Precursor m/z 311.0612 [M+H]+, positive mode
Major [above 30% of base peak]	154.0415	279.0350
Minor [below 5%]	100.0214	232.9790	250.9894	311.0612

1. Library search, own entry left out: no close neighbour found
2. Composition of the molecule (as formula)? C14H15ClN2O2S
3. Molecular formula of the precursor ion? C14H16ClN2O2S+
4. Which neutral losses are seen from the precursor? CH4O (methanol) to 279.0350
5. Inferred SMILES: COC(CNC(=O)Nc1cccs1)c1ccccc1Cl
6. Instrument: Orbitrap ID-X
7. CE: 15% (normalized)
